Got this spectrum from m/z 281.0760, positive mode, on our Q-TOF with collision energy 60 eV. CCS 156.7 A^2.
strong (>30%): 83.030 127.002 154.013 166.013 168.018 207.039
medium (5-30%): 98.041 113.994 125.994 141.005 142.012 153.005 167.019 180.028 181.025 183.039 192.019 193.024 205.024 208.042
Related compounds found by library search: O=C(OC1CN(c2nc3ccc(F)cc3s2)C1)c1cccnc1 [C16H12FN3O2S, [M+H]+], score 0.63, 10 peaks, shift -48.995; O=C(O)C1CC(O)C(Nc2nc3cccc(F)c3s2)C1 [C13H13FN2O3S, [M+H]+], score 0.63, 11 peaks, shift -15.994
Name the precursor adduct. [M+H]+
Determine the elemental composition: C13H13FN2O2S
Structure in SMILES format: CN(c1nc2cccc(F)c2s1)C1CC(C(=O)O)C1
Compound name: (1s,3s)-3-[(7-fluoro-1,3-benzothiazol-2-yl)(methyl)amino]cyclobutane-1-carboxylic acid
